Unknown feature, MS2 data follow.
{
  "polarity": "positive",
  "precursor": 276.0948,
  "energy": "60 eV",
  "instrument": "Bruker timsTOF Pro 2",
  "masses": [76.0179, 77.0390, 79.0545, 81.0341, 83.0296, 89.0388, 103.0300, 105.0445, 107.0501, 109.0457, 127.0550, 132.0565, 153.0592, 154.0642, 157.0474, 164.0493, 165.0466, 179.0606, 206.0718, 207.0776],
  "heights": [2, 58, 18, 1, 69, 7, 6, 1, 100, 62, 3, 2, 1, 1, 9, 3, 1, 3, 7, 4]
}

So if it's [M+H]+, the molecule itself is 276.0948 - 1.0073 = 275.0875 Da.
Mass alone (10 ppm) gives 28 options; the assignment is C14H11F2N3O, error +1.8 ppm, RDBE 10.
Product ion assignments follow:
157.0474 C8H7F2O+, loss of C6H5N3
107.0501 C7H7O+, loss of C7H5F2N3
89.0388 C7H5+, loss of C7H7F2N3O
79.0545 C6H7+, loss of C8H5F2N3O
77.0390 C6H5+, loss of C8H7F2N3O; phenyl
Matched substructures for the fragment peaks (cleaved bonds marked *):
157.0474 *Cc1cccc(OC(F)F)c1
107.0501 *Cc1cccc(O*)c1
89.0388 *Cc1cccc(*)c1
79.0545 *c1cccc(*)c1
Assigned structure N#Cc1ccnc(NCc2cccc(OC(F)F)c2)c1; molecular formula C14H11F2N3O.
